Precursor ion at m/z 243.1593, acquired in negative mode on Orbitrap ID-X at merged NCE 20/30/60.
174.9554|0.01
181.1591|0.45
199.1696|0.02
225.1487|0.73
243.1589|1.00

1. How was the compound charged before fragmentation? [M-H]-
2. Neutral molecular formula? C13H24O4
3. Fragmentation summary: 225.1487 C13H21O3-; 181.1591 C12H21O-
4. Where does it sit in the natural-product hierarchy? Fatty acids; Fatty Acids and Conjugates
5. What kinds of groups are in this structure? carboxylic acid; long alkyl chain
6. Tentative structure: O=C(O)CCCCCCCCCCCC(=O)O
7. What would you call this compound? Tridecanedioic acid
8. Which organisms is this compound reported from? Arabidopsis thaliana
